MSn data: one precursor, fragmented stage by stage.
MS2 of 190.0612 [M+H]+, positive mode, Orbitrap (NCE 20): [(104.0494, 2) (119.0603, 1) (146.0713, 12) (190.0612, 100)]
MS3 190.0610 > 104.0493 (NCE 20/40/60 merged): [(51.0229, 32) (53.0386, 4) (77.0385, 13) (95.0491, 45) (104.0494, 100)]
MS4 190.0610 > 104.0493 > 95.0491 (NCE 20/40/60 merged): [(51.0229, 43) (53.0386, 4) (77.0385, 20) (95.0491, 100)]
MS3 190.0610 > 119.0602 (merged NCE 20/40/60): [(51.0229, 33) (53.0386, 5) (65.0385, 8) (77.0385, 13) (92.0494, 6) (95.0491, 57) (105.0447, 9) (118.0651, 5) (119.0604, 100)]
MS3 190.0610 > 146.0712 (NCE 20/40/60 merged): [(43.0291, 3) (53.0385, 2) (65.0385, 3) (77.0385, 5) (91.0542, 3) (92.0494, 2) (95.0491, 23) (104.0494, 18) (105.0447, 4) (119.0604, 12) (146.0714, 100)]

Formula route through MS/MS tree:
C9H8N3O2+ -(CO2)-> C8H8N3+
formula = C9H7N3O2
smiles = O=C(O)c1ccc(-c2ncn[nH]2)cc1
